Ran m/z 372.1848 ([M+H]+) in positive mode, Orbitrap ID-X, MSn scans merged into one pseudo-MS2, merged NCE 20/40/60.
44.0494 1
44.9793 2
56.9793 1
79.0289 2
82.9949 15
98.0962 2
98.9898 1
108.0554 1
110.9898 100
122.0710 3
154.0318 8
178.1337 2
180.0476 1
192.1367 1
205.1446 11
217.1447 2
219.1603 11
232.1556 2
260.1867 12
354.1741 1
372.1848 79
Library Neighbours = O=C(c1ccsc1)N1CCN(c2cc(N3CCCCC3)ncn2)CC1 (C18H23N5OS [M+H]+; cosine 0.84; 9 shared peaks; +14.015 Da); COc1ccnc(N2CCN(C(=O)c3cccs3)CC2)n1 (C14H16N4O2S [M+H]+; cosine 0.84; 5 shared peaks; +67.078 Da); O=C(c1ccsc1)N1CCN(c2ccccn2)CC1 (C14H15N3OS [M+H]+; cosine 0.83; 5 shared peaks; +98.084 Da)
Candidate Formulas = C19H25N5OS (-1.2 ppm), C20H31Cl2NO (-2.0 ppm), C10H24F2N9O2P (+4.5 ppm); 26 CHNOPSFCl formulas within 5 ppm
Formula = C19H25N5OS
Smiles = CC1CCN(c2ccc(N3CCN(C(=O)c4cccs4)CC3)nn2)CC1
